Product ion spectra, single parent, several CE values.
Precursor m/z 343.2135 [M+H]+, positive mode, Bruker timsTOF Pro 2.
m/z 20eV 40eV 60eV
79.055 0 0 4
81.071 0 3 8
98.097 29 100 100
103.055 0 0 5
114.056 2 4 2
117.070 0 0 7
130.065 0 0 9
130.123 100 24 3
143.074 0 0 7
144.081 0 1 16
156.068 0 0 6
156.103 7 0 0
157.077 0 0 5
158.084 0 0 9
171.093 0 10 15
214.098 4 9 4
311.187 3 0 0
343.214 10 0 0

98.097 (C6H12N+) becomes the base peak at high energy, while 130.123 (C7H16NO+) holds that role at low energy.
Fragments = 171.093 C11H11N2+, 130.123 C7H16NO+, 98.097 C6H12N+
Formula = C19H26N4O2
Smiles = COC1CCN(C(=O)NCCc2ccc(-n3cccn3)cc2)C(C)C1
Name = 4-methoxy-2-methyl-N-{2-[4-(1H-pyrazol-1-yl)phenyl]ethyl}piperidine-1-carboxamide
